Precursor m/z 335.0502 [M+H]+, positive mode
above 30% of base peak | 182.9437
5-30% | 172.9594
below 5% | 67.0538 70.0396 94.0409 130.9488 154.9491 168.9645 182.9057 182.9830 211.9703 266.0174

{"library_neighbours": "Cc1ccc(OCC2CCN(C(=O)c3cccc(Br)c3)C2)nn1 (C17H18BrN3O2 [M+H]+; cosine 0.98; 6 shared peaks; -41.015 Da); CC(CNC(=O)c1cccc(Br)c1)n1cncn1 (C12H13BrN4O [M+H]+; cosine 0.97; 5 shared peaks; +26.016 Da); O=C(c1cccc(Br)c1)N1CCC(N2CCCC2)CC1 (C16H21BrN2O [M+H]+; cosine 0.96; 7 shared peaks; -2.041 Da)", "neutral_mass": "334.0429", "formula": "C14H15BrN4O", "smiles": "O=C(c1cccc(Br)c1)N1CCC(n2ccnn2)CC1", "instrument": "Orbitrap ID-X", "collision_energy": "60% (normalized)"}
